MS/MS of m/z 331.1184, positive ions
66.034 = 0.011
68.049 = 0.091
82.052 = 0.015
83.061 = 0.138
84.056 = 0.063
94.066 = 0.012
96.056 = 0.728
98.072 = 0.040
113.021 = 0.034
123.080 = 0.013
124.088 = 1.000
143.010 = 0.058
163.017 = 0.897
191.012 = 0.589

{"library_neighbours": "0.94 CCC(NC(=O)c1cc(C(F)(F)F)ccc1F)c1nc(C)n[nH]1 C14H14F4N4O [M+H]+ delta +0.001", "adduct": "[M+H]+", "neutral_mass": "330.1104", "candidate_formulas": "C16H18ClF3N2 (+0.2 ppm), C11H18N6O4S (+0.3 ppm), C14H14F4N4O (+2.3 ppm), C16H23FO2S2 (-3.7 ppm), C16H17F3O4 (+9.8 ppm); 67 CHNOPSFCl formulas within 10 ppm", "formula": "C14H14F4N4O", "groups": "amide, benzene ring, trifluoromethyl, aryl fluoride", "smiles": "CCC(NC(=O)c1cccc(C(F)(F)F)c1F)c1nc(C)n[nH]1", "instrument": "Bruker timsTOF Pro 2", "collision_energy": "60 eV", "ccs": "175.1"}
